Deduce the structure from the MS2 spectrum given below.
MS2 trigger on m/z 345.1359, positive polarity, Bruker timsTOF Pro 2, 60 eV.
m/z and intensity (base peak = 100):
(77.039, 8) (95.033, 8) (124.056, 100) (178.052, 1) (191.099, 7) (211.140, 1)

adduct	[M+H]+
precursor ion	C17H18FN4O3+
fragments	191.099 C11H12FN2+, 124.056 C7H7FN+, 77.039 C6H5+
diagnostic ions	77.039 = phenyl
formula	C17H17FN4O3
smiles	CN(C(=O)c1cc(C(N)=O)c[nH]1)C1CCN(c2ccccc2F)C1=O
